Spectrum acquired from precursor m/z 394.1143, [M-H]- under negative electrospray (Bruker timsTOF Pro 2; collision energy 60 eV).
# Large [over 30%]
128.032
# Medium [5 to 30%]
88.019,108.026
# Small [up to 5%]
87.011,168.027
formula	C19H20ClF2N3O2
smiles	CN(CC(=O)NCCc1ccc(Cl)cc1)CC(=O)Nc1cc(F)cc(F)c1
name	N-[2-(4-chlorophenyl)ethyl]-2-({[(3,5-difluorophenyl)carbamoyl]methyl}(methyl)amino)acetamide
